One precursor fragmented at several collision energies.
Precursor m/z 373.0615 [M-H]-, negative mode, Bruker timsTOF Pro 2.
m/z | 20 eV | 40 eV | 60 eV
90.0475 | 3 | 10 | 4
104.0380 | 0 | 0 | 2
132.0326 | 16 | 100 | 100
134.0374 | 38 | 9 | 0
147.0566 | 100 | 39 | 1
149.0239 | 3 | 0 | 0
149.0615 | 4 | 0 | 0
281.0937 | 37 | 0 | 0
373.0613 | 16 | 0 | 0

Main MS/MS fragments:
90.0475 C7H6-
Candidate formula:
C16H14N4O5S
Structure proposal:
COc1ccccc1-n1nnnc1S(=O)(=O)Cc1ccc(C(=O)O)cc1
